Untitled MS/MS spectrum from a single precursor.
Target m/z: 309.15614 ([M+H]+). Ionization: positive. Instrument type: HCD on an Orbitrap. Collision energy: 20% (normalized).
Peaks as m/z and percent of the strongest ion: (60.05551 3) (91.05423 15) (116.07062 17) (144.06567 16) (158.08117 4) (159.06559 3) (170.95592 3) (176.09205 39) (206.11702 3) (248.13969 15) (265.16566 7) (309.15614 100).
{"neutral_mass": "308.1485", "precursor_ion": "C14H21N4O4+", "fragments": "176.09205 C7H14NO4+, 144.06567 C6H10NO3+, 116.07062 C5H10NO2+", "diagnostic_ions": "91.05423 = benzyl/tropylium", "formula": "C14H20N4O4", "rdbe": "7", "class": "Benzenoids > Benzene and substituted derivatives > Benzyloxycarbonyls", "groups": "carboxylic acid, carbamate, guanidine, benzene ring", "smiles": "NC(N)=NCCCC(NC(=O)OCc1ccccc1)C(=O)O"}
